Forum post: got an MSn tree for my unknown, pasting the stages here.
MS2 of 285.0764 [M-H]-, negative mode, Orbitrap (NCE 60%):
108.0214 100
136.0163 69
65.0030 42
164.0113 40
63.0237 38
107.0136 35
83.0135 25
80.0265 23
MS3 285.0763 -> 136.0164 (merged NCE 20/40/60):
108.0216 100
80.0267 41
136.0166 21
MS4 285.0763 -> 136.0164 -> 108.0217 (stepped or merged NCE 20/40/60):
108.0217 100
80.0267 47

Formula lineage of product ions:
C16H13O5- -(C9H9O2)-> C7H4O3- -(CO)-> C6H4O2-
1. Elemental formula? C16H14O5
2. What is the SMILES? COc1ccc(C2CC(=O)c3c(O)cc(O)cc3O2)cc1
3. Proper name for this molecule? Isosakuranetin
4. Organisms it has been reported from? Chromolaena odorata, Artemisia campestris, Populus tremuloides and 31 more
